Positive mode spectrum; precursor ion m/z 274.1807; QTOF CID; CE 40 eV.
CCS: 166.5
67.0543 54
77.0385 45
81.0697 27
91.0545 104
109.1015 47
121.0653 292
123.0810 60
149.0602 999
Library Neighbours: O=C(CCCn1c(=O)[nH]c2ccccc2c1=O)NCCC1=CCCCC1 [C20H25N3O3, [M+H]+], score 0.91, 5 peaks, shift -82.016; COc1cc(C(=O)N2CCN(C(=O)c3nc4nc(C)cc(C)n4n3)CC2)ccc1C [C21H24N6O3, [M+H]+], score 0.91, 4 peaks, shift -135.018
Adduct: [M+H-H2O]+
Formula: C17H25NO3
Fragments: 149.0602 C9H9O2+; 123.0810 C8H11O+; 121.0653 C8H9O+; 91.0545 C7H7+; 67.0543 C5H7+
Diagnostic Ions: 77.0385 = phenyl
Smiles: COc1ccc(C(=O)NCC2(O)CCCCCC2)c(C)c1
